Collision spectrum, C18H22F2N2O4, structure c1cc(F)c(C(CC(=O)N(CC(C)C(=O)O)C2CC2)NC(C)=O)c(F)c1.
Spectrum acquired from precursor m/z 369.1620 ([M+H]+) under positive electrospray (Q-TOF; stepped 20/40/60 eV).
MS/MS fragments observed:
# major
142.0472 167.0317 184.0578 292.1150
# moderate
119.0298 139.0364 144.1029 226.0681
# minor
114.0558 126.0923 351.1527 369.1621
